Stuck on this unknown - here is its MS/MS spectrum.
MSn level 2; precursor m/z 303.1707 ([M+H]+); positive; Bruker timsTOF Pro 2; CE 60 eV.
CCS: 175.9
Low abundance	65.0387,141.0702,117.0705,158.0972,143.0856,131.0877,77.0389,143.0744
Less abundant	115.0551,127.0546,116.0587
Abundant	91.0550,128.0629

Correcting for [M+H]+, the parent compound comes out at 303.1707 - 1.0073 = 302.1634 Da.
Formula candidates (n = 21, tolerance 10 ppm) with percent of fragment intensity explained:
C17H22N2O3 +1.3 ppm, 99%
C11H23N6O2P +4.7 ppm, 83%
C10H19FN8O2 +6.4 ppm, 88%
C15H19FN6 -6.9 ppm, 96%
Taking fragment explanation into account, C17H22N2O3 ranks highest (+1.3 ppm; RDBE 8).
Fragment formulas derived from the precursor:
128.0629 C10H8+, loss of C7H15N2O3
127.0546 C10H7+, loss of C7H16N2O3
115.0551 C9H7+, loss of C8H16N2O3
91.0550 C7H7+, loss of C10H16N2O3
65.0387 C5H5+, loss of C12H18N2O3
The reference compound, c1ccc(C2(CO)CCN(C(=O)NC3C4COCC43)C2)cc1, has the formula C17H22N2O3.
